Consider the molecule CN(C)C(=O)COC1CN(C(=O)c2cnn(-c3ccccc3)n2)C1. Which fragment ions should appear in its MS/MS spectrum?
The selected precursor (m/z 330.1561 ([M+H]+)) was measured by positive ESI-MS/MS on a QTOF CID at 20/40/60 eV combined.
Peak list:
1) 330.157   100
2) 227.093   59
3) 172.051   95
4) 142.087   10
5) 130.087   9
6) 117.045   16
7) 89.039   9
8) 86.060   49
CCS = 179.8
